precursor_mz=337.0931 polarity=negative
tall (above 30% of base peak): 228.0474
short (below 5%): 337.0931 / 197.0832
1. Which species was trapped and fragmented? [M-H]-
2. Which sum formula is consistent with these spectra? C18H15FN4S
3. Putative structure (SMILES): Cn1c(SCc2ccc(F)cc2)nnc1-c1c[nH]c2ccccc12
4. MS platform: Orbitrap ID-X
5. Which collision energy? NCE 20%
